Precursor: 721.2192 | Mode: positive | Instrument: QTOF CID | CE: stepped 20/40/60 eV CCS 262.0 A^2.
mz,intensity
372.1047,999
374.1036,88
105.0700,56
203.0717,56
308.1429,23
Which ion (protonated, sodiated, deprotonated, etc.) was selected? [2M+Na]+
Proposed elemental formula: C18H20FNO3S
SMILES: Cc1ccccc1CS(=O)(=O)CC(=O)N(C)Cc1ccccc1F
